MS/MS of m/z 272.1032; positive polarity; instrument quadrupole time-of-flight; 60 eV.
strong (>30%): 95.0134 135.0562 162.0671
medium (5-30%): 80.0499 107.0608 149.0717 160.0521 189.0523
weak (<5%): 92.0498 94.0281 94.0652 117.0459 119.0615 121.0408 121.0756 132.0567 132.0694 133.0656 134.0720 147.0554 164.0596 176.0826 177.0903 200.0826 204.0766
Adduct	[M+H]+
Neutral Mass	271.0957
Candidate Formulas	C14H13N3O3 (+0.9 ppm), C11H17ClF3NO (+3.1 ppm), C6H18ClN7OS (-8.4 ppm), C8H18ClN3O5 (+8.9 ppm); 26 CHNOPSFCl formulas within 10 ppm
Formula	C14H13N3O3
Precursor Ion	C14H14N3O3+
Smiles	Cn1c(=O)n(C)c2cc(NC(=O)c3ccco3)ccc21
